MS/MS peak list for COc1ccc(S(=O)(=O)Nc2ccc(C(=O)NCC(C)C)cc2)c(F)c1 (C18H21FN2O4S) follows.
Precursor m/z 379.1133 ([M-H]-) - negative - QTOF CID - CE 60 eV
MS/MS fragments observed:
# dominant, >30%
161.041
# intermediate, 5-30%
92.051 110.018 113.040 126.012 180.045 181.054 200.052 201.060 236.058
# minor, <5%
141.034 153.058
